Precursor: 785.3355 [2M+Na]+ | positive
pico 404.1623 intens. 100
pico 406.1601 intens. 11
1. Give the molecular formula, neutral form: C18H27N3O4S
2. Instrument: Bruker timsTOF Pro 2
3. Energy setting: 40 eV
4. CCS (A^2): 278.7
